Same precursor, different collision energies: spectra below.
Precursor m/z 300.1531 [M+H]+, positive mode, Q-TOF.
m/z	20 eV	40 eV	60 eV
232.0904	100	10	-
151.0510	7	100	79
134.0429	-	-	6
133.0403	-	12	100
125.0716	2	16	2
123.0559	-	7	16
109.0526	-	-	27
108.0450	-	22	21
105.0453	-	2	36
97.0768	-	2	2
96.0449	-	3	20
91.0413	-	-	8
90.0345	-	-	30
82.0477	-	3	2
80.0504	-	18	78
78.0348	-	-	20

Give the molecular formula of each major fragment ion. 232.0904 C9H12F2N3O2+, 151.0510 C7H7N2O2+, 109.0526 C6H7NO+, 105.0453 C6H5N2+, 96.0449 C5H6NO+, 90.0345 C3H5FNO+
Anyone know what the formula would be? C14H19F2N3O2
Please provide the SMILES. O=C(NCc1ccnc(OC2CCCC2)c1)NCC(F)F
